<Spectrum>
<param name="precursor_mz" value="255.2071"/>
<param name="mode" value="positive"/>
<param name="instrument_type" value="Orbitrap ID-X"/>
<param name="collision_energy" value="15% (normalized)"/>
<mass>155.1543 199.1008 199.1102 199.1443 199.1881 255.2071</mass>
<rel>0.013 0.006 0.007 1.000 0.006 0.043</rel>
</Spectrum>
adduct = [M+H]+
candidate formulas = C14H26N2O2 (+1.6 ppm)
formula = C14H26N2O2
precursor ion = C14H27N2O2+
fragments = 199.1443 C10H19N2O2+
groups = secondary amine; carbamate; piperidine
smiles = CC(C)(C)OC(=O)N1CCC2(CCCNC2)CC1
